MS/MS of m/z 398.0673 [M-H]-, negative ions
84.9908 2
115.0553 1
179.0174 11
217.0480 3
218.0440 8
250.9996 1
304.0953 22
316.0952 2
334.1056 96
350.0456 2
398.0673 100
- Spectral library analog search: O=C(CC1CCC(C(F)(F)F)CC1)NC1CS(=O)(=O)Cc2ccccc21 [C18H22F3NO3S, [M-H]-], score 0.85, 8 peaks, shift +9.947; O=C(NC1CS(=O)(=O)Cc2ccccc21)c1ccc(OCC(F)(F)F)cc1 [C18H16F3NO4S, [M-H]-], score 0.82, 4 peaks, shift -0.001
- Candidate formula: C18H16F3NO4S
- Groups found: amide, sulfone, benzene ring, trifluoromethyl
- Compound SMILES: Cc1cc(C(=O)NC2CS(=O)(=O)Cc3ccccc32)ccc1OC(F)(F)F
- Which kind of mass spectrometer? Bruker timsTOF Pro 2
- Energy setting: 20 eV
- Collision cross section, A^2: 191.1
